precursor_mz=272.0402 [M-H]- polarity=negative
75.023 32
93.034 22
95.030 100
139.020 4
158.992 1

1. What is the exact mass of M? 273.0471
2. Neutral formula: C11H12FNO4S
3. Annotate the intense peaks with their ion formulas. 95.030 C6H4F-; 75.023 C6H3-
4. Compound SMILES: O=C(O)C1CCCN1S(=O)(=O)c1ccccc1F
5. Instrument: Orbitrap ID-X
6. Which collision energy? NCE 60
